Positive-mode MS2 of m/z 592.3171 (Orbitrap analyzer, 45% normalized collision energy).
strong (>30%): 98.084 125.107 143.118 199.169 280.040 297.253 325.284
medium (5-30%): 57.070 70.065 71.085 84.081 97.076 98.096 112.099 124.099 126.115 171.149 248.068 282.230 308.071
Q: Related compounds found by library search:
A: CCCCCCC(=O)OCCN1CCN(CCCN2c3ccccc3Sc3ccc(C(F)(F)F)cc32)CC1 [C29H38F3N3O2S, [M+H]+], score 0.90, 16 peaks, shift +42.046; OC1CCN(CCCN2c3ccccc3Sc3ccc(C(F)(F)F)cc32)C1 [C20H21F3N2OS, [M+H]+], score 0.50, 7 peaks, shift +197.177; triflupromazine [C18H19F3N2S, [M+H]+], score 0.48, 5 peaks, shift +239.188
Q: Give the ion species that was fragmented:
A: [M+H]+
Q: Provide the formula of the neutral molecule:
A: C32H44F3N3O2S
Q: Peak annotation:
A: 199.169 C12H23O2+, 143.118 C7H15N2O+, 98.084 C5H10N2+
Q: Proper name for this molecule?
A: Fluphenazine decanoate
Q: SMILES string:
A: CCCCCCCCCC(=O)OCCN1CCN(CCCN2c3ccccc3Sc3ccc(C(F)(F)F)cc32)CC1
